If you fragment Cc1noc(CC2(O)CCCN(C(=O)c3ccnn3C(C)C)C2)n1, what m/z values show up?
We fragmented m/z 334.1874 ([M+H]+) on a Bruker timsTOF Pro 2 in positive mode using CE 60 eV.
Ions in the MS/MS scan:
80.051=2
81.058=3
94.066=3
95.025=100
96.082=48
111.092=6
122.061=5
CCS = 176.0
